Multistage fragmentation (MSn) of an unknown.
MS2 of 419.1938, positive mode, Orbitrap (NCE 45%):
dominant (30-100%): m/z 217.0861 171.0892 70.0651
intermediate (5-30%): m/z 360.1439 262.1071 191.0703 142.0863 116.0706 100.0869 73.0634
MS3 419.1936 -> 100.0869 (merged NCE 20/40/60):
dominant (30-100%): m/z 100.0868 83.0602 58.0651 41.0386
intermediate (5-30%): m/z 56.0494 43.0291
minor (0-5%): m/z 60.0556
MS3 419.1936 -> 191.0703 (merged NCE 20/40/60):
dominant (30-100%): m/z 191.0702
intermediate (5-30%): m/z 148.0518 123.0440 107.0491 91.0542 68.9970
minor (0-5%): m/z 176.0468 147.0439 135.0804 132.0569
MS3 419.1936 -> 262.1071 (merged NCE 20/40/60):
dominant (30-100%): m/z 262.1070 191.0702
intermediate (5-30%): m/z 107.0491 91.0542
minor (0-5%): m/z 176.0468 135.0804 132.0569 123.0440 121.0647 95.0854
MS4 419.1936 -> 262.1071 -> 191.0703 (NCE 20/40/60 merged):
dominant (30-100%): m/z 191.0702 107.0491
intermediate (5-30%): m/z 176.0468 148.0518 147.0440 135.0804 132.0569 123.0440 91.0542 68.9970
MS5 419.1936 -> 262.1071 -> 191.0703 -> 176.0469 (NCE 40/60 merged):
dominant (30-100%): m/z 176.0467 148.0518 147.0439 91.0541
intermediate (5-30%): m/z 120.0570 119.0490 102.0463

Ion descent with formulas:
C20H27N4O6+ -(C16H17NO6)-> C4H10N3+
C20H27N4O6+ -(C9H16N4O3)-> C11H11O3+
C20H27N4O6+ -(C6H11N3O2)-> C14H16NO4+ -(C3H5NO)-> C11H11O3+ -(CH3)-> C10H8O3+
{"adduct": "[M+H]+", "formula": "C20H26N4O6", "smiles": "CCc1cc(=O)oc2cc(OC(C)C(=O)NC(CCCN=C(N)N)C(=O)O)ccc12", "name": "EiM08-08824"}
